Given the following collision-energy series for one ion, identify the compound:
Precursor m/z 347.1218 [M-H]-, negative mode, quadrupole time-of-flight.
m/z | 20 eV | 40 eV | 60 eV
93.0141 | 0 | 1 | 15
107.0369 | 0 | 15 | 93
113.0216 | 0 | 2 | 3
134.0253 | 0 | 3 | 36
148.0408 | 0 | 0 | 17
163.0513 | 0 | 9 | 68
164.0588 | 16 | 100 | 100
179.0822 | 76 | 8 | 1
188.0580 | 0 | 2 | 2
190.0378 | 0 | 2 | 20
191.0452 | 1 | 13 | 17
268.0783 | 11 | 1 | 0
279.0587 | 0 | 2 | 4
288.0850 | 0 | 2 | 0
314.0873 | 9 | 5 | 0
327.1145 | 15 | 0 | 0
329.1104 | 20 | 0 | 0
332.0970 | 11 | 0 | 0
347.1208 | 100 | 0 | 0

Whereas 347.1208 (C18H17F2N2O3-) is the most intense fragment under gentle conditions, 164.0588 (C8H8N2O2-) prevails under harsh ones.
formula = C18H18F2N2O3
smiles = CNC(=O)c1cc(OC)ccc1NC(=O)CCc1cc(F)ccc1F
